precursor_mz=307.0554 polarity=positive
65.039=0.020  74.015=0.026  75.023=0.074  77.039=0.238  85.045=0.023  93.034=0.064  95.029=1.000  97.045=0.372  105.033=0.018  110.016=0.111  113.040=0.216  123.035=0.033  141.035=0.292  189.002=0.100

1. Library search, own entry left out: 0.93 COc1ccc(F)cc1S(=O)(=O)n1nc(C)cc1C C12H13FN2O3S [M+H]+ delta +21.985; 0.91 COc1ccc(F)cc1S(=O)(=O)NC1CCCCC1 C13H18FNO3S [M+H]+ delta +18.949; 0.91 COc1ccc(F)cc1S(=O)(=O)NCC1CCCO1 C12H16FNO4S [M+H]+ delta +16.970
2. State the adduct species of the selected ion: [M+H]+
3. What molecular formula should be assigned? C14H11FN2O3S
4. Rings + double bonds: 10
5. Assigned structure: COc1cc(F)ccc1S(=O)(=O)n1cnc2ccccc21
6. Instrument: Bruker timsTOF Pro 2
7. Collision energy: 40 eV
8. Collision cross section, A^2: 160.9
